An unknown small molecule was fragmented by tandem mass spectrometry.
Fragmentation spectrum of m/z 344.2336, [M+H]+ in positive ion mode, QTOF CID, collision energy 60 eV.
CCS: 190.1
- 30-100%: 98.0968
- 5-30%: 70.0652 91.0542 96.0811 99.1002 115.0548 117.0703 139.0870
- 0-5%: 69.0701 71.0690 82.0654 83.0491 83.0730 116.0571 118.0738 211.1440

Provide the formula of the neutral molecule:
C20H29N3O2
2D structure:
c12ccccc1CC(NC(=O)NC1CCN(CC3CCOC3)CC1)C2
